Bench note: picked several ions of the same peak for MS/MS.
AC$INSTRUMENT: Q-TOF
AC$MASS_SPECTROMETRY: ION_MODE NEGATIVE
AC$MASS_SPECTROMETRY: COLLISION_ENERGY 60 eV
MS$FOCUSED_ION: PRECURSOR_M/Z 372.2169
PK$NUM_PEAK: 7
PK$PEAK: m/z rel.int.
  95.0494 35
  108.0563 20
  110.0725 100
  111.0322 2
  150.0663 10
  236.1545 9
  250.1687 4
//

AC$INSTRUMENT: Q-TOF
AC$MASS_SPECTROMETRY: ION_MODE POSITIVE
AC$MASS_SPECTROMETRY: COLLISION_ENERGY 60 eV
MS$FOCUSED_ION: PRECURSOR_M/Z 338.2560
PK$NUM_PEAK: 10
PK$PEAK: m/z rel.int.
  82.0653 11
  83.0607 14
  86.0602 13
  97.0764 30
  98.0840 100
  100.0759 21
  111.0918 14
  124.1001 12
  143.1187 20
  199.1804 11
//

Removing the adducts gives 337.2475 from 372.2169 as [M+Cl]-; 337.2487 from 338.2560 as [M+H]+.
Proposed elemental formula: C17H31N5O2. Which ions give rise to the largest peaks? from the [M+Cl]- precursor, 150.0663 C7H8N3O-; 110.0725 C5H8N3-; 108.0563 C5H6N3-; 95.0494 C6H7O-. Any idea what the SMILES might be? Cc1cc(NC(=O)CN2CCN(CC(O)C(C)(C)C)CC2)n(C)n1.
